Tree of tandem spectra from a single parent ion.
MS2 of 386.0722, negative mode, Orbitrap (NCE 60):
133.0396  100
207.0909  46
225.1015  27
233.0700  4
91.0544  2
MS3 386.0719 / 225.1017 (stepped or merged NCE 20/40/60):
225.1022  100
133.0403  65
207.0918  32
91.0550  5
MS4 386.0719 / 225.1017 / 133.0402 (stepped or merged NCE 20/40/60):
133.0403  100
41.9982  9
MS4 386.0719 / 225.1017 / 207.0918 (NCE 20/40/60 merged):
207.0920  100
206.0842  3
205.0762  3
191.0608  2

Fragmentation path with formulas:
C19H17ClN3O2S-, minus C5H4ClNOS gives C14H13N2O-, minus C7H8 gives C7H5N2O-
C19H17ClN3O2S-, minus C5H4ClNOS gives C14H13N2O-, minus H2O gives C14H11N2-
- Precursor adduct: [M+Cl]-
- What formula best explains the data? C19H17N3O2S
- Identify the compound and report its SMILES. c1ccc(C(=O)Nc2ccccc2NC(=O)Nc2cccs2)c(C)c1
